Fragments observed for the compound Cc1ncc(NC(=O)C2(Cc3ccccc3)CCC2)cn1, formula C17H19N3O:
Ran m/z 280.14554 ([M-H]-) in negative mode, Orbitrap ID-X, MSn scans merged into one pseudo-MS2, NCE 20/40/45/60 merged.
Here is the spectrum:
small peaks (up to 5%): 40.01915 134.03591 [C6H4N3O-]
mid-size peaks (5 to 30%): 41.99822 [CNO-] 174.06724 [C9H8N3O-] 237.09068 [C14H11N3O-]
big peaks (over 30%): 81.04573 [C4H5N2-] 108.05663 [C5H6N3-] 252.11410 [C15H14N3O-] 280.14549 [C17H18N3O-]
